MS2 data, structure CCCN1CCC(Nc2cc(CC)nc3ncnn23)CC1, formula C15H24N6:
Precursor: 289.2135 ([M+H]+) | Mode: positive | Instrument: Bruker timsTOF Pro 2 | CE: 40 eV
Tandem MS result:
intense, above 30% of base peak: m/z 126.1284 [C8H16N+]
moderate, 5-30%: m/z 84.0812 [C5H10N+] 98.0970 [C6H12N+]
faint, below 5%: m/z 124.1126 [C8H14N+]
